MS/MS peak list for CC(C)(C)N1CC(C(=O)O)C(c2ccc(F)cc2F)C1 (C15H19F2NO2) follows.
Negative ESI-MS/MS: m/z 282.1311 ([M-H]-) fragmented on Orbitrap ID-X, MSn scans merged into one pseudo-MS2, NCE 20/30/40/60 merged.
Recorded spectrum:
strong (>30%): 149.0407 [C9H6FO-] 177.0355 [C10H6FO2-]
medium (5-30%): 101.0397 [C8H5-] 133.0453 [C9H6F-] 135.0252 [C8H4FO-] 282.1301 [C15H18F2NO2-]
weak (<5%): 119.0503 121.0459 [C8H6F-]
